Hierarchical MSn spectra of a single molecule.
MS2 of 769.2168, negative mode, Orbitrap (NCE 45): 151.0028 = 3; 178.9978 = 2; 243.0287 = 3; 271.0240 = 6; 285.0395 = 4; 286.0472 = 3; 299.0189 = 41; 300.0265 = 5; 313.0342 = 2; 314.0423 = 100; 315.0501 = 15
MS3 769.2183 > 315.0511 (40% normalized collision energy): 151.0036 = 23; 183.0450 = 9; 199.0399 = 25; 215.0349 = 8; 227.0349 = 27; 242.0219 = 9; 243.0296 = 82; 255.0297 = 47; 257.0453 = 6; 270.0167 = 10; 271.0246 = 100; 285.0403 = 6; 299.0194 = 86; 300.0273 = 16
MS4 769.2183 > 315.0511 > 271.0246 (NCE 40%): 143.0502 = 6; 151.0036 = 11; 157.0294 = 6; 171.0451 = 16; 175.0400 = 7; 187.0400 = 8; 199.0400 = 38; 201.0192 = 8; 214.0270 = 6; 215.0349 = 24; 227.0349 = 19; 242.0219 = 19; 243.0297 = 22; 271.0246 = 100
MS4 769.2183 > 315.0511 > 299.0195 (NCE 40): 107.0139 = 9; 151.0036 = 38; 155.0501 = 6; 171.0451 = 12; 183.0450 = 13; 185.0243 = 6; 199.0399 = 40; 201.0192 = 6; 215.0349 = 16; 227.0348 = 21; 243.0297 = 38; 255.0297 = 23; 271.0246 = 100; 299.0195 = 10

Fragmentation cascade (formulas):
C34H41O20- -(C18H30O13)-> C16H11O7- -(C2H4O)-> C14H7O6-
C34H41O20- -(C18H30O13)-> C16H11O7- -(CH4)-> C15H7O7-
Ion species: [M-H]-
Elemental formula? C34H42O20
Identify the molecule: Typhaneoside
Can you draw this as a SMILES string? COc1cc(-c2oc3cc(O)cc(O)c3c(=O)c2OC2OC(COC3OC(C)C(O)C(O)C3O)C(O)C(O)C2OC2OC(C)C(O)C(O)C2O)ccc1O
